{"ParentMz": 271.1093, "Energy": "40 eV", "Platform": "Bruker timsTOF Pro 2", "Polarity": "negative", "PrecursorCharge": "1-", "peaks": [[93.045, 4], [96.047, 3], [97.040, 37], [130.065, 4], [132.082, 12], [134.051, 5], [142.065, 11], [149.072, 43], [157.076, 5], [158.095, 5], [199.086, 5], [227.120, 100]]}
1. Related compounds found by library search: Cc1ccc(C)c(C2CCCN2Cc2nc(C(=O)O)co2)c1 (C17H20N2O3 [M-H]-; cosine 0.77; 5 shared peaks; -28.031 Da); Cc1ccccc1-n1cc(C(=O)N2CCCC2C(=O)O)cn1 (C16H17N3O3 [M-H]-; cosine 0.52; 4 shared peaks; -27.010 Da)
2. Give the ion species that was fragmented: [M-H]-
3. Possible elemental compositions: C15H16N2O3 (+1.8 ppm), C12H23ClF2S (-4.2 ppm), C7H20N4O5S (+4.2 ppm), C13H21O4P (-4.3 ppm); 28 CHNOPSFCl formulas within 10 ppm
4. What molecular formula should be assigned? C15H16N2O3
5. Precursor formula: C15H15N2O3-
6. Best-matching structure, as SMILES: C1(c2ccccc2)CCCN1Cc1nc(C(=O)O)co1
